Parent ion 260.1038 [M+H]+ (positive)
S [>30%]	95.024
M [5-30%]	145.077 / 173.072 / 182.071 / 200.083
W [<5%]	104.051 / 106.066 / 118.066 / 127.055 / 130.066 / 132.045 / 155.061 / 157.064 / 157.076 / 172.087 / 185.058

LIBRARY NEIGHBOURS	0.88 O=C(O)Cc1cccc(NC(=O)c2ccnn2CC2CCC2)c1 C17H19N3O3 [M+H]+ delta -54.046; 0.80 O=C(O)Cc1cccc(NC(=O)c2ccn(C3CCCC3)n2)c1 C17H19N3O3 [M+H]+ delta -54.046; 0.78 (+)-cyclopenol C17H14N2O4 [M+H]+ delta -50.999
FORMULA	C13H13N3O3
SMILES	COC(=O)Cc1cccc(NC(=O)c2cc[nH]n2)c1
INSTRUMENT	Bruker timsTOF Pro 2
COLLISION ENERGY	40 eV
CCS	155.4
